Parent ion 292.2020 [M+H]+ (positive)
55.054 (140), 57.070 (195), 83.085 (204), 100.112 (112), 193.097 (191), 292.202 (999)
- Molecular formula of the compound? C16H25N3O2
- SMILES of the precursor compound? CC(C)(C)C1COC(C(C#N)C2=NC(C(C)(C)C)CO2)=N1
- Instrument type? Orbitrap ID-X, MSn scans merged into one pseudo-MS2
- Energy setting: stepped or merged NCE 20/40/60
